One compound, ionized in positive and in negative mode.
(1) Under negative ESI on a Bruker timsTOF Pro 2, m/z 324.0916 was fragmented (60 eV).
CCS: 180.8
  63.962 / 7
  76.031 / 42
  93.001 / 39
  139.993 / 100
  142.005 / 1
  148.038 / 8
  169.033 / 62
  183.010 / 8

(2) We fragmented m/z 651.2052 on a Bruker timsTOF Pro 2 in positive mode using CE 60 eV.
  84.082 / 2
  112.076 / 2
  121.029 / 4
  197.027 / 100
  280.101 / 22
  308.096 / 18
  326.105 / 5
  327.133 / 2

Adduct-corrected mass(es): 325.0989 from 324.0916 as [M-H]-; 325.0990 from 651.2052 as [2M+H]+.
formula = C15H19NO5S
fragments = from the [2M+H]+ precursor, 326.105 C15H20NO5S+; 308.096 C15H18NO4S+; 280.101 C14H18NO3S+; 197.027 C9H9O3S+; 121.029 C7H5O2+
smiles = C1CC(C(=O)O)CN(C(=O)c2ccc(S(=O)(=O)CC)cc2)C1
